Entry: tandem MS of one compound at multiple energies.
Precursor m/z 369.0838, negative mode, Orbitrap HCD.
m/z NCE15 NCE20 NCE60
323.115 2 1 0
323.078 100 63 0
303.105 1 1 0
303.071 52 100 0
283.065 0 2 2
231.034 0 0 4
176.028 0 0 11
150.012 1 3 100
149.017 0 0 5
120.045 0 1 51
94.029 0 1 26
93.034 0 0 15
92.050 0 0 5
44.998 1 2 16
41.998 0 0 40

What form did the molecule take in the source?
[M+HCOO]-
Molecular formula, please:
C14H14F2N4OS
Structure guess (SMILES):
FC1(F)CC(C(=O)NC2CN(c3ncnc4ccsc34)C2)C1
